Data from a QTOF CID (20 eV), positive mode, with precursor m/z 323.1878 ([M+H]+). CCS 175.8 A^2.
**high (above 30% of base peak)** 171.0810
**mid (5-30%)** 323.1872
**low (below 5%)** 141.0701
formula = C19H22N4O
fragments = 171.0810 C12H11O+
groups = methoxy; tertiary amine; benzene ring; piperidine
smiles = COc1ccc2ccccc2c1CN1CCCC(c2nnc[nH]2)C1
name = 1-[(2-methoxynaphthalen-1-yl)methyl]-3-(4H-1,2,4-triazol-3-yl)piperidine
